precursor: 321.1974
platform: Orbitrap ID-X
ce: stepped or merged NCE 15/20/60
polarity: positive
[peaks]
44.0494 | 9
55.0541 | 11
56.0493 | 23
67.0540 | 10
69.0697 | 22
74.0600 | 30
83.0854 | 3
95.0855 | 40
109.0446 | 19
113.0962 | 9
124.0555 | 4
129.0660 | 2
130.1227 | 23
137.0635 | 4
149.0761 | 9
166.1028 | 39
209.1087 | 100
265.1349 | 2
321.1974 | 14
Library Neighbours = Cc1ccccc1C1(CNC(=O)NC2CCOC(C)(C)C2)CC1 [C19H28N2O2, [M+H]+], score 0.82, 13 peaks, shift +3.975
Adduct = [M+H]+
Formula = C18H25FN2O2
Groups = urea, benzene ring, aryl fluoride
Smiles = CC1(C)CC(NC(=O)NCC2(c3ccc(F)cc3)CC2)CCO1
